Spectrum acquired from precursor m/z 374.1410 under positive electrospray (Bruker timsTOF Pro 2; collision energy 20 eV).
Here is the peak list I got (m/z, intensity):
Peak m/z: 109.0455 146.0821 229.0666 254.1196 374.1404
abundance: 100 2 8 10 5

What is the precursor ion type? [M+H]+
What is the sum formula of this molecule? C20H20FNO5
Which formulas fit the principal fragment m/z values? 229.0666 C14H10FO2+; 109.0455 C7H6F+
Any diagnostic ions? 109.0455 = fluorobenzyl
Note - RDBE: 11
Top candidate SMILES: O=C(O)CC1CN(C(=O)c2ccccc2OCc2ccc(F)cc2)CCO1
Identity: 2-(4-{2-[(4-fluorophenyl)methoxy]benzoyl}morpholin-2-yl)acetic acid
